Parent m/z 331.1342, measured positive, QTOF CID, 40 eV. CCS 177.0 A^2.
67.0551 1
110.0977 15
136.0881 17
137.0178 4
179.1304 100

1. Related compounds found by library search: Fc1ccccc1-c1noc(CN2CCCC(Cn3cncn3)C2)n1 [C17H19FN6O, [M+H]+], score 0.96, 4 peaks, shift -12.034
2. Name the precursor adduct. [M+H]+
3. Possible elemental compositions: C15H24ClN2O2P (+1.6 ppm), C15H18N6OS (+1.9 ppm), C12H16F2N6O3 (+5.2 ppm), C12H14N10O2 (-9.7 ppm); 61 CHNOPSFCl formulas within 10 ppm
4. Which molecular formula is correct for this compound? C15H18N6OS
5. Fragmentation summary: 179.1304 C9H15N4+, 137.0178 C6H5N2S+, 136.0881 C7H10N3+, 110.0977 C7H12N+
6. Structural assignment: c1ncn(CC2CCCN(Cc3nc(-c4ccsc4)no3)C2)n1
